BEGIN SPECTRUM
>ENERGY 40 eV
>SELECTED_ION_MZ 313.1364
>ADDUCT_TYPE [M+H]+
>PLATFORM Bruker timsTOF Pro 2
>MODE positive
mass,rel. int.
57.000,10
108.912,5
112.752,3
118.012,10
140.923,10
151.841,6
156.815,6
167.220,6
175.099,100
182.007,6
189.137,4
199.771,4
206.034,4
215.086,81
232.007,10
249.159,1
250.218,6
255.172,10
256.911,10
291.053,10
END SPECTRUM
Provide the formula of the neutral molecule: C15H18F2N2O3. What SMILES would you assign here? O=C(c1cccc(OCC(F)F)n1)N1CCOCC1C1CC1. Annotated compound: 3-cyclopropyl-4-[6-(2,2-difluoroethoxy)pyridine-2-carbonyl]morpholine.
